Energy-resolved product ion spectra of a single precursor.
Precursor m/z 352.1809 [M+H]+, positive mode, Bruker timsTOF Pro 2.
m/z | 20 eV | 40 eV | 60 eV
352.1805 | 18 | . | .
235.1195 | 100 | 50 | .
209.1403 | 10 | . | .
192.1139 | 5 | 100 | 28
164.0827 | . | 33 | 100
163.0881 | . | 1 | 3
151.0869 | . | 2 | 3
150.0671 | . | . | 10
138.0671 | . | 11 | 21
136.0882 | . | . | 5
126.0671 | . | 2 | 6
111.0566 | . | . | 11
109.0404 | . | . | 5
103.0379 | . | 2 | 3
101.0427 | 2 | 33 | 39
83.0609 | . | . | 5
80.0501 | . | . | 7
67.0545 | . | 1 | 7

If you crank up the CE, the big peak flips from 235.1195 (C11H15N4O2+) to 164.0827 (C8H10N3O+).
FRAGMENTS	235.1195 C11H15N4O2+; 192.1139 C10H14N3O+; 164.0827 C8H10N3O+; 138.0671 C6H8N3O+; 111.0566 C5H7N2O+; 101.0427 C5H9S+
FORMULA	C16H25N5O2S
SMILES	Cn1ccnc(N2CCCC(NC(=O)NCC3CCCS3)C2)c1=O
